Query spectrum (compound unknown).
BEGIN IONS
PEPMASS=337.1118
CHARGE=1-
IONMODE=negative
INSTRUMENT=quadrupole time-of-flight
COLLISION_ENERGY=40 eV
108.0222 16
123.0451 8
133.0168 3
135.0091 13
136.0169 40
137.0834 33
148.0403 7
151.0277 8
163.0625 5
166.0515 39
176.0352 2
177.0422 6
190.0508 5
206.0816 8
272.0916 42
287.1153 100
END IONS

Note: [M-H]- assumed; M = 337.1118 + 1.0073 = 338.1191 Da.
73 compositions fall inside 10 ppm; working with C15H16F2N4O3 (+0.1 ppm; RDBE 9).
Fragment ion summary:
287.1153 C14H15N4O3-, loss of CF2
272.0916 C13H12N4O3-, loss of C2H3F2
206.0816 C11H12NO3-, loss of C4H3F2N3
190.0508 C10H8NO3-, loss of C5H7F2N3
166.0515 C8H8NO3-, loss of C7H7F2N3
163.0625 C7H7N4O-, loss of C8H8F2O2
148.0403 C8H6NO2-, loss of C7H9F2N3O
137.0834 C6H9N4-, loss of C9H6F2O3
123.0451 C7H7O2-, loss of C8H8F2N4O
Likely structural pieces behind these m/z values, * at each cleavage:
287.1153 *Oc1cc(OC)ccc1C(=O)NC1CCc2ncnn2C1
272.0916 *Oc1ccc(C(=O)NC2CCc3ncnn3C2)c(O*)c1
166.0515 *NC(=O)c1ccc(OC)cc1O*
163.0625 *C(=O)NC1CCc2ncnn2C1
Result: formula C15H16F2N4O3, SMILES COc1ccc(C(=O)NC2CCc3ncnn3C2)c(OC(F)F)c1
